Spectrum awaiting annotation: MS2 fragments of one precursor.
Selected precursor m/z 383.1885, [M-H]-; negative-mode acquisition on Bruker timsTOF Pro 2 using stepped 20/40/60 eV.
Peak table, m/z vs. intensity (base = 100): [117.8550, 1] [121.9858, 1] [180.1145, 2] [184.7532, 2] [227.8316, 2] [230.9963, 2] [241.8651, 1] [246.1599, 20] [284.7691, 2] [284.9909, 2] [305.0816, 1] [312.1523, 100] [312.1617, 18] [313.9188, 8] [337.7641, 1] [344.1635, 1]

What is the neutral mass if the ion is [M-H]-? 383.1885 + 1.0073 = 384.1958 Da.
formula_candidates=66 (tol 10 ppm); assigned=C21H25FN4O2; error=-1.0 ppm; rdbe=11
Working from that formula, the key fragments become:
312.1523 C18H19FN3O-, loss of C3H5NO
246.1599 C14H20N3O-, loss of C7H4FNO
Which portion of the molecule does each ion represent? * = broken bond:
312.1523 *N1CCN(C(C(=O)Nc2ccc(F)cc2)c2ccccc2)CC1
246.1599 *C(c1ccccc1)N1CCN(C(=O)NCC)CC1
Best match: CCNC(=O)N1CCN(C(C(=O)Nc2ccc(F)cc2)c2ccccc2)CC1 [C21H25FN4O2]
